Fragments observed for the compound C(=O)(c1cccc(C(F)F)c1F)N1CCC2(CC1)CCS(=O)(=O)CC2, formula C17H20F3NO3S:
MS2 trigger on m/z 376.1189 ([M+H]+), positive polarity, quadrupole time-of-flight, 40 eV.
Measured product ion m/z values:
masses = [93.0705,121.1019,145.0267,155.0310,173.0216,376.1193];
heights = [32,22,29,217,999,655];
ann = ["","","C7H4F3+","","C8H4F3O+","C17H21F3NO3S+"]
